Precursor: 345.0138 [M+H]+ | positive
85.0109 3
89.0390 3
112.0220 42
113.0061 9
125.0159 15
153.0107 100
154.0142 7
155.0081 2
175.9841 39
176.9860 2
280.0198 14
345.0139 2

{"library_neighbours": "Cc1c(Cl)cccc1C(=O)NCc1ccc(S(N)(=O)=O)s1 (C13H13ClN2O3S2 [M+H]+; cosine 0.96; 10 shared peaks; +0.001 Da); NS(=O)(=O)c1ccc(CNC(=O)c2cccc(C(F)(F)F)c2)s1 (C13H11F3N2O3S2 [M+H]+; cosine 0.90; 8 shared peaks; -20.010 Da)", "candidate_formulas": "C15H8ClF3O4 (+0.6 ppm), C17H10FO3PS (-2.1 ppm), C11H18ClO4PS2 (-2.2 ppm), C13H13ClN2O3S2 (+2.6 ppm), C7H15ClF2N2O5S2 (-4.0 ppm); 144 CHNOPSFCl formulas within 10 ppm", "formula": "C13H13ClN2O3S2", "fragments": "175.9841 C5H6NO2S2+; 153.0107 C8H6ClO+; 125.0159 C7H6Cl+; 112.0220 C5H6NS+; 85.0109 C4H5S+", "diagnostic_ions": "125.0159 = chlorobenzyl", "smiles": "c1(C(=O)NCc2ccc(S(N)(=O)=O)s2)ccc(C)cc1Cl", "name": "2-chloro-4-methyl-N-[(5-sulfamoylthiophen-2-yl)methyl]benzamide", "instrument": "Bruker timsTOF Pro 2", "collision_energy": "20/40/60 eV combined", "ccs": "181.1"}
